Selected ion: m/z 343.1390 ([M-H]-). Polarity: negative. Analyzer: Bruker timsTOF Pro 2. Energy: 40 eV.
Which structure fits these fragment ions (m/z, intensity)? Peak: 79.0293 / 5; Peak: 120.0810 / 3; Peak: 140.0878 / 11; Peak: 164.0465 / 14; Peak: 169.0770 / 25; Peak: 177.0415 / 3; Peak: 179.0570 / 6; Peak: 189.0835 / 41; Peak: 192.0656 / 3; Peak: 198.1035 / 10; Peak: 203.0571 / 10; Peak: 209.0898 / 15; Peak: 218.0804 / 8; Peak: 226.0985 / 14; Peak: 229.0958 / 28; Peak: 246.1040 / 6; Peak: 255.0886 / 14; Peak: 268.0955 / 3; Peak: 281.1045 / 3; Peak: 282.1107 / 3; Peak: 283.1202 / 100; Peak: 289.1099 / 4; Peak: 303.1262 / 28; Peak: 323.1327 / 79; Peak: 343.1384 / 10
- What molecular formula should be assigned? C15H19F3N4O2
- Inferred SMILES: Cn1c(NC2CCCCC2CC(F)(F)F)c(C#N)c(=O)n(C)c1=O
